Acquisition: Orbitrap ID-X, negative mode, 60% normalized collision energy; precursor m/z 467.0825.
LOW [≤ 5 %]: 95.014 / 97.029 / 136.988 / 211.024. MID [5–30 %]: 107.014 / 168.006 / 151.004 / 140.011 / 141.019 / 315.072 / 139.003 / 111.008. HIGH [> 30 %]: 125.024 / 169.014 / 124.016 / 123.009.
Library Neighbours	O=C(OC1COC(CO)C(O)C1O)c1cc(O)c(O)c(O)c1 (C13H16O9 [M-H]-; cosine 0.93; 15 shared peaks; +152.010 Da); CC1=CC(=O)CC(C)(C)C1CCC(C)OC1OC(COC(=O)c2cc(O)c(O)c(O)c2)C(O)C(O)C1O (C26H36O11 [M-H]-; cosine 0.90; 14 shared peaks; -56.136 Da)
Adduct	[M-H]-
Neutral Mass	468.0904
Formula	C20H20O13
Fragments	169.014 C7H5O5-, 125.024 C6H5O3-, 124.016 C6H4O3-
Rdbe	11
Class	Benzoic acids and derivatives
Np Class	Shikimates and Phenylpropanoids / Phenolic acids (C6-C1)
Smiles	O=C(OCC1OCC(OC(=O)c2cc(O)c(O)c(O)c2)C(O)C1O)c1cc(O)c(O)c(O)c1
Name	Ginnalin a
Reported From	Acer rubrum, Acer tataricum, among others
